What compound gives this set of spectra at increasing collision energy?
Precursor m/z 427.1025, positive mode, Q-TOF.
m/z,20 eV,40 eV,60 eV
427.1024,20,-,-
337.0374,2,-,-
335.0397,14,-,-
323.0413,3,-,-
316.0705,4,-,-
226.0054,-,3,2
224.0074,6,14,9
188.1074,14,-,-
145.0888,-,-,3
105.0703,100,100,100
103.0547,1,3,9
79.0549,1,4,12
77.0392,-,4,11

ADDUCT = [M+H]+
FRAGMENTS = 335.0397 C15H16BrN2O2+; 224.0074 C10H11BrN+; 188.1074 C12H14NO+; 105.0703 C8H9+; 79.0549 C6H7+; 77.0392 C6H5+
FORMULA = C22H23BrN2O2
NAME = N-(6-bromo-2,3-dihydro-1H-inden-5-yl)-1-[(4-methylphenyl)methyl]-5-oxopyrrolidine-2-carboxamide
SMILES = C1(=O)CCC(C(=O)Nc2cc3c(cc2Br)CCC3)N1Cc1ccc(C)cc1
